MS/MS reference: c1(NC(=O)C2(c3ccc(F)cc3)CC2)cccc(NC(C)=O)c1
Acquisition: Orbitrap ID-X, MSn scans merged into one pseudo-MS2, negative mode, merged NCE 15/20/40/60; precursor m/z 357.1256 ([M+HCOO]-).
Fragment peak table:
Moderate [5-30%]: 107.0615 [C6H7N2-],149.0720 [C8H9N2O-],41.9984 [CNO-],135.0616 [C9H8F-],266.9959. Major [30-100%]: 175.0510 [C9H7N2O2-],311.1201 [C18H16FN2O2-],133.0408 [C7H5N2O-].
